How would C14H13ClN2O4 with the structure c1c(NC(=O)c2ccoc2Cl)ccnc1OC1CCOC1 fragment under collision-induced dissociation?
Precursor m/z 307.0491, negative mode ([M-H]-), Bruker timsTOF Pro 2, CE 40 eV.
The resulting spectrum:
strong (>30%): 157.040 [C9H5N2O-] 227.083 [C13H11N2O2-]
medium (5-30%): 65.003 [C4HO-] 100.980 [C4H2ClO-] 135.020 [C6H3N2O2-] 156.033 [C9H4N2O-] 197.071 [C12H9N2O-]
weak (<5%): 92.014 [C5H2NO-] 128.038 [C8H4N2-] 195.057 [C12H7N2O-]
Collision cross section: 174.1
